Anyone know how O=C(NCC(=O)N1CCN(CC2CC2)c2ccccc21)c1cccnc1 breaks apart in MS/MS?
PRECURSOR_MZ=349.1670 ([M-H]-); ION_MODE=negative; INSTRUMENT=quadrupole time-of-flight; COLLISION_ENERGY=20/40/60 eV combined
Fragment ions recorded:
```
117.046 [20]
132.069 [15]
133.041 [4]
161.036 [100]
187.124 [18]
349.167 [15]
```
CCS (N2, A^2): 185.5
